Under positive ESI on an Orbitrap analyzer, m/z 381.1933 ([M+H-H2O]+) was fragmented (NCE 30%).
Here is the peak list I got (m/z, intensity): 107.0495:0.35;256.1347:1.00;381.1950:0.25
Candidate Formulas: C18H33ClF2N2OS (-1.1 ppm), C15H28F2N4O6 (-2.8 ppm), C21H26N4O4 (+3.0 ppm), C21H26F4N2O (-3.9 ppm); 43 CHNOPSFCl formulas within 5 ppm
Formula: C21H26N4O4
Fragments: 256.1347 C16H18NO2+; 107.0495 C7H7O+
Rdbe: 11
Smiles: CC(=O)Nc1cnn(C2CCN(C(=O)COc3cccc4c3OC(C)(C)C4)C2)c1
